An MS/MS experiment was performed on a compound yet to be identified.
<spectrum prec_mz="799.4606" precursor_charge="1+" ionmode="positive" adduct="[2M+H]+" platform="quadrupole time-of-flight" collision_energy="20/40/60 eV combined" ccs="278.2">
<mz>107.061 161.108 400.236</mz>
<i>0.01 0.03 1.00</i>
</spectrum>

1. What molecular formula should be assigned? C21H29N5O3
2. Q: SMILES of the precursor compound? CC1CCCCC12NC(=O)N(CC(=O)NC1CCN(c3ccccn3)CC1)C2=O
